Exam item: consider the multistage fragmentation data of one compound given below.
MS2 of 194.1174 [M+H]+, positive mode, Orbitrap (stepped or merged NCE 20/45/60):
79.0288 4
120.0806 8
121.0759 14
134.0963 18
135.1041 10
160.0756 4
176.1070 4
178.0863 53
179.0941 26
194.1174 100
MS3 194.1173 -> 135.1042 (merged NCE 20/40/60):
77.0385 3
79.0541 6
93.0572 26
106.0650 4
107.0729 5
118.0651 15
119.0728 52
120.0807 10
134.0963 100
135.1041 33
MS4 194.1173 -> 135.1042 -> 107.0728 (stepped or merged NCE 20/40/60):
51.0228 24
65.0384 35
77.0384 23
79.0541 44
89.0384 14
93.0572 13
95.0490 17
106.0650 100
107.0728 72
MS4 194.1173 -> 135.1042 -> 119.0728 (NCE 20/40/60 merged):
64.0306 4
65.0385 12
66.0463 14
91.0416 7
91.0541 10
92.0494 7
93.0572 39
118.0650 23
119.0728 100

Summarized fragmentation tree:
C11H16NO2+ -(C2H3O2)-> C9H13N+ -(C2H4)-> C7H9N+
C11H16NO2+ -(C2H3O2)-> C9H13N+ -(CH4)-> C8H9N+
Which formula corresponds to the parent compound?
C11H15NO2
Top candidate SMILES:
CCc1nc(C(C)C)ccc1C(=O)O
